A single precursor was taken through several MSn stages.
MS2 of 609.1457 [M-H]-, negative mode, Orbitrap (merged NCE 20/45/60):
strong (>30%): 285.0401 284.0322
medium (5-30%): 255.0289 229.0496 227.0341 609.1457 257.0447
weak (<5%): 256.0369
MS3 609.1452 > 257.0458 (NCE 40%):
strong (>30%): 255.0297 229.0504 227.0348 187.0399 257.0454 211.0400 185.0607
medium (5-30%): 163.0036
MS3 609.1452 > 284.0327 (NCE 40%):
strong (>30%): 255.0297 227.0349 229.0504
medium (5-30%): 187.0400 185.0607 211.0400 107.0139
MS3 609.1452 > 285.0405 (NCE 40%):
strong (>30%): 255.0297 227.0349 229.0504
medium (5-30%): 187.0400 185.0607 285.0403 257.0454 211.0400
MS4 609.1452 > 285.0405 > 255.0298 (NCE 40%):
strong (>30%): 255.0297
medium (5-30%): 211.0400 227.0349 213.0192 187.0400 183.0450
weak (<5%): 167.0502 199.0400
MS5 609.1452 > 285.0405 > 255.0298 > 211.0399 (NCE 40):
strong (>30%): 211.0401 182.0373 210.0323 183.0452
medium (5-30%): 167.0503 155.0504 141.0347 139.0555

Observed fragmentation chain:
C27H29O16- -(C13H20O11)-> C14H9O5-
C27H29O16- -(C12H21O10)-> C15H8O6-
C27H29O16- -(C12H20O10)-> C15H9O6- -(CH2O)-> C14H7O5- -(CO2)-> C13H7O3-
Write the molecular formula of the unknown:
C27H30O16
From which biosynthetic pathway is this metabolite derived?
Shikimates and Phenylpropanoids > Flavonoids
Top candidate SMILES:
O=c1c(OC2OC(COC3OC(CO)C(O)C(O)C3O)C(O)C(O)C2O)c(-c2ccc(O)cc2)oc2cc(O)cc(O)c12
Which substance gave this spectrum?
Kaempferol 3-O-gentiobioside
Known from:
Senna alata, Tribulus terrestris and others
